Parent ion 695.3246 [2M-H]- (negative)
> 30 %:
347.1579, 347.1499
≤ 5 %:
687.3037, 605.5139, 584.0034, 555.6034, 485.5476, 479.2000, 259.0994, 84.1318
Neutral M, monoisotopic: 348.1661. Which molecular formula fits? C16H23F3N2O3. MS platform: Bruker timsTOF Pro 2. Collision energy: 20 eV. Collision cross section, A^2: 263.0.
